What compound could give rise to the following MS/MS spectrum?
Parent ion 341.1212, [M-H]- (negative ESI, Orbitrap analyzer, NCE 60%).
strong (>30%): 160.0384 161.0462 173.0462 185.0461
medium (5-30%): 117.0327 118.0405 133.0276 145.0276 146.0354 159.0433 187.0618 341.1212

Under [M-H]-, neutral M equals 341.1212 + 1.0073 = 342.1285 Da.
formula_candidates=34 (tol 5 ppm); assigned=C18H16F2N4O; error=-2.2 ppm; rdbe=12
Fragment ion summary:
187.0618 C9H7N4O-, loss of C9H8F2
185.0461 C9H5N4O-, loss of C9H10F2
173.0462 C8H5N4O-, loss of C10H10F2
161.0462 C7H5N4O-, loss of C11H10F2
160.0384 C7H4N4O-, loss of C11H11F2
146.0354 C7H4N3O-, loss of C11H11F2N
117.0327 C6H3N3-, loss of C12H12F2NO
Structural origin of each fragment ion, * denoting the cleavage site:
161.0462 *N(*)c1nccc2c(=O)[nH]cnc12
160.0384 *N(*)c1nccc2c(=O)[nH]cnc12
146.0354 *c1nccc2c(=O)[nH]cnc12
Conclusion: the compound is O=c1[nH]cnc2c(N3CCC(c4ccc(F)c(F)c4)CC3)nccc12, formula C18H16F2N4O.
